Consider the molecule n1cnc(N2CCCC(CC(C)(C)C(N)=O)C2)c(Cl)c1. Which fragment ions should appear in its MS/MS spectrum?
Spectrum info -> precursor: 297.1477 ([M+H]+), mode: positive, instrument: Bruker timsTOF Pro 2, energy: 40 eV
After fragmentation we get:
142.0173 100 C5H5ClN3+
208.0645 56 C10H11ClN3+
130.0173 30 C4H5ClN3+
81.0704 26 C6H9+
156.0329 18 C6H7ClN3+
123.1173 17 C9H15+
252.1267 17 C13H19ClN3+
168.0331 11 C7H7ClN3+
196.0647 9 C9H11ClN3+
182.0488 8 C8H9ClN3+
95.0859 7 C7H11+
CCS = 166.5
